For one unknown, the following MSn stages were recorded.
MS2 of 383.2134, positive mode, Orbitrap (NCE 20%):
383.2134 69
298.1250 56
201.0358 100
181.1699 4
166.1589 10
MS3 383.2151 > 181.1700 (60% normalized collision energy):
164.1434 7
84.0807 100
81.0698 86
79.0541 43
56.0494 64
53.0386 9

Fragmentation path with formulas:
C20H29F2N2O3+ -(C9H8F2O3)-> C11H21N2+
{"adduct": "[M+H]+", "formula": "C20H28F2N2O3", "smiles": "FC(F)Oc1cc2c(cc1CNC1CCC(N3CCCCC3)CC1)OCO2"}
